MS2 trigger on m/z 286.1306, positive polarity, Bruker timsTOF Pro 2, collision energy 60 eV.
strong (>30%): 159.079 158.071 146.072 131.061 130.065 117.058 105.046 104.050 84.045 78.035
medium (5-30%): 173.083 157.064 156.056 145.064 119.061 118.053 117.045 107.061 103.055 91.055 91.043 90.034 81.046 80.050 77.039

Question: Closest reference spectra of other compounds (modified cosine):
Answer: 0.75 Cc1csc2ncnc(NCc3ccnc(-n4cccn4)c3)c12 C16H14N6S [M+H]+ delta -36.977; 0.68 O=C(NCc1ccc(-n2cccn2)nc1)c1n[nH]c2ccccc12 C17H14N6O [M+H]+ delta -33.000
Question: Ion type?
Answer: [M+H]+
Question: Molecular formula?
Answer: C14H15N5O2
Question: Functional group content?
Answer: amide; lactam; pyridine; pyrazole
Question: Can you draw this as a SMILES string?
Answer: O=C1CCC(C(=O)NCc2ccnc(-n3cccn3)c2)N1
